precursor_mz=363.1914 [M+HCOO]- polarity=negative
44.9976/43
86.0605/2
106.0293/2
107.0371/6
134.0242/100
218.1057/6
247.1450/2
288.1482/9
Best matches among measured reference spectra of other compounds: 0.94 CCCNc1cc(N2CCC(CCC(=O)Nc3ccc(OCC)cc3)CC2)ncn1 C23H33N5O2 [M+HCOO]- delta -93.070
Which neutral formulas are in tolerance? C8H24F2N8O3 (-2.3 ppm), C16H28F2N2S (-2.9 ppm), C18H26N2O3 (-3.6 ppm); 10 CHNOPSFCl formulas within 5 ppm
Empirical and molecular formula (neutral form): C18H26N2O3
Structural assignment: c1(OCC)ccc(NC(=O)C2CCN(C(=O)CCC)CC2)cc1
Instrument: Orbitrap ID-X
Energy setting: 60% (normalized)
